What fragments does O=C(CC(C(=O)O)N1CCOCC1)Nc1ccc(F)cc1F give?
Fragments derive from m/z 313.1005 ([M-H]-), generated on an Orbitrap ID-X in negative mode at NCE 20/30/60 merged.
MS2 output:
162.035 100; 226.030 94; 136.019 41; 134.040 19; 206.024 16; 184.060 14; 142.029 12; 313.098 9.
